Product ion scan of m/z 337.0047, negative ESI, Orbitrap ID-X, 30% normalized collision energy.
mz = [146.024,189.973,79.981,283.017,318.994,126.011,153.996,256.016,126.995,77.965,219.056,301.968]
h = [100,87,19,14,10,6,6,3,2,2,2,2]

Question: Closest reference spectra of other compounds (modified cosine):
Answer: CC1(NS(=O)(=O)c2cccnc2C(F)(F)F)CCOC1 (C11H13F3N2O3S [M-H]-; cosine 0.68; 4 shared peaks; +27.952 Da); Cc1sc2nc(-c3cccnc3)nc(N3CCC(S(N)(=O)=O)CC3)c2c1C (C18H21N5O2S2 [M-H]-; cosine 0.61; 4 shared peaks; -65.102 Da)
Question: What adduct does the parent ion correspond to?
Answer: [M-H]-
Question: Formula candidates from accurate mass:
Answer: C17H8Cl2N4 (-1.8 ppm), C14H11ClN2O4S (-2.5 ppm), C21H7O3P (-3.9 ppm); 66 CHNOPSFCl formulas within 5 ppm
Question: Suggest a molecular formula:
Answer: C14H11ClN2O4S
Question: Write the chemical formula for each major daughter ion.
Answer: 318.994 C14H8ClN2O3S-; 283.017 C14H7N2O3S-; 189.973 C6H5ClNO2S-; 153.996 C6H4NO2S-; 146.024 C8H4NO2-; 126.011 C6H5ClN-; 79.981 H2NO2S-
Question: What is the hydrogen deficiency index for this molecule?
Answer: 10
Question: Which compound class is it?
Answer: Isoindolines
Question: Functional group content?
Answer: lactam, alcohol, sulfonamide, benzene ring, aryl chloride
Question: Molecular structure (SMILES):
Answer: NS(=O)(=O)c1cc(C2(O)NC(=O)c3ccccc32)ccc1Cl
Question: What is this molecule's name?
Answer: chlorthalidone
